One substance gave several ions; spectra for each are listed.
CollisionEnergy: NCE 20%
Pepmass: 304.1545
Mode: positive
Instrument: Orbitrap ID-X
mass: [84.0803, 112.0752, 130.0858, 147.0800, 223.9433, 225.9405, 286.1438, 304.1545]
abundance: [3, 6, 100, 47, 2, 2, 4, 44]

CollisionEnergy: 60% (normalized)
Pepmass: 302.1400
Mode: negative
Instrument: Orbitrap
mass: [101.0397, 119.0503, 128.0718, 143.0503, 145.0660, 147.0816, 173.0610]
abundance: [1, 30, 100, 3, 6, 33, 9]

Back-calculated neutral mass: 303.1472 from 304.1545 as [M+H]+; 303.1473 from 302.1400 as [M-H]-.
formula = C17H21NO4
fragments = from the [M-H]- precursor, 173.0610 C11H9O2-, 147.0816 C10H11O-, 145.0660 C10H9O-, 128.0718 C6H10NO2-, 119.0503 C8H7O-
smiles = O=C(O)C1CCCN(C(=O)C2CCCc3c(O)cccc32)C1
